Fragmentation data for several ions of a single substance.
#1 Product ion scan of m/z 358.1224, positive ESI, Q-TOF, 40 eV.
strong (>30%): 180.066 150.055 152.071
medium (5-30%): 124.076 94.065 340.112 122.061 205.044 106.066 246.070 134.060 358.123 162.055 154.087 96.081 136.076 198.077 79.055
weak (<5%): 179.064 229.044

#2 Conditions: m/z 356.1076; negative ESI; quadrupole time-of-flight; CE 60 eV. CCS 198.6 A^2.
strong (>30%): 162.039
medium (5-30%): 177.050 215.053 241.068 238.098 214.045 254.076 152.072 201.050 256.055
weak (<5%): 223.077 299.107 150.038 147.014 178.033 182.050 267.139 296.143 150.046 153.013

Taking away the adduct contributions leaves 357.1151 from 358.1224 as [M+H]+, 357.1149 from 356.1076 as [M-H]-.
Q: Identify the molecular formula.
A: C18H19N3O3S
Q: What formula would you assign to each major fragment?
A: from the [M+H]+ precursor, 180.066 C9H10NO3+; 152.071 C8H10NO2+; 150.055 C8H8NO2+; 124.076 C7H10NO+; 94.065 C6H8N+
Q: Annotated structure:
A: Cc1cc(C)c2nc(NC(=O)c3coc(C4CCOCC4)n3)sc2c1
